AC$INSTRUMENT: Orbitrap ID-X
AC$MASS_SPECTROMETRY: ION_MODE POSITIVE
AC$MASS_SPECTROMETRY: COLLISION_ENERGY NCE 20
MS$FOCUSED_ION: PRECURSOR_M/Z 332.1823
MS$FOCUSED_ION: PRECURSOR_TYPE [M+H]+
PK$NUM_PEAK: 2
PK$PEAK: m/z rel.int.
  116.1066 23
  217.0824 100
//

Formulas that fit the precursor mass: C12H25ClF3N5 (-0.1 ppm), C20H23F2NO (+0.8 ppm), C23H22FN (+4.2 ppm), C16H30NO2PS (+4.6 ppm); 17 CHNOPSFCl formulas within 5 ppm. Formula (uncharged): C20H23F2NO. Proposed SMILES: CC(OCCN1CCCC1)(c1ccc(F)cc1)c1ccc(F)cc1. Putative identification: 1-{2-[1,1-bis(4-fluorophenyl)ethoxy]ethyl}pyrrolidine.
